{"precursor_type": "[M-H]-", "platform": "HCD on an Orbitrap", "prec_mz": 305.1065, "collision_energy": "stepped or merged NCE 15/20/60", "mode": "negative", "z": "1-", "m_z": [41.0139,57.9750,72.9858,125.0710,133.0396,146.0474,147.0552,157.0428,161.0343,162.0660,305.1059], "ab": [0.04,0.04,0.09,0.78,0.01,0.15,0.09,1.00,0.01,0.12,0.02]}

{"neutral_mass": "306.1150", "candidate_formulas": "C12H20FN2O4P (-2.3 ppm), C13H23Cl2F3 (+2.9 ppm), C10H20F2O8 (+3.8 ppm), C14H18N4O2S (-4.2 ppm), C14H24ClO3P (-4.5 ppm); 22 CHNOPSFCl formulas within 5 ppm", "formula": "C14H18N4O2S", "smiles": "Cc1cc(C)n(NC(=S)NC(=O)CC(C)C)c(=O)c1C#N", "name": "N-(3-cyano-4,6-dimethyl-2-oxo-1(2H)-pyridinyl)-N'-(3-methylbutanoyl)thiourea"}
